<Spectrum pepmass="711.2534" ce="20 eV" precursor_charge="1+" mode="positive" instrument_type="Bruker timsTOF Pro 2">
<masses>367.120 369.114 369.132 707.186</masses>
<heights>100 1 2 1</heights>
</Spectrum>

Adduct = [2M+Na]+
Formula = C17H20N4O2S
Fragments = 367.120 C17H20N4NaO2S+
